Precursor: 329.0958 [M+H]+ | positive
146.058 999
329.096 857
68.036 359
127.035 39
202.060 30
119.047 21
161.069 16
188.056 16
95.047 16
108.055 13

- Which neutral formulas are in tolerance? C15H10F2N6O (+0.3 ppm), C17H13F5O (-0.4 ppm), C11H15F3N2O6 (+0.9 ppm), C9H17F5N2O3S (+1.6 ppm), C13H15F2N4O2P (-4.7 ppm); 39 CHNOPSFCl formulas within 5 ppm
- Which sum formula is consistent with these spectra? C15H10F2N6O
- Major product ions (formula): 127.035 C7H5F2+; 68.036 C3H4N2+
- Contained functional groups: benzene ring, imidazole, aryl fluoride
- Output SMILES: Fc1cc(Cn2nc3c(-n4ccnc4)nccn3c2=O)ccc1F
- Name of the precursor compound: 2-[(3,4-difluorophenyl)methyl]-8-(1H-imidazol-1-yl)-2H,3H-[1,2,4]triazolo[4,3-a]pyrazin-3-one
- Instrument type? Orbitrap ID-X
- Energy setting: NCE 20/45/60 merged
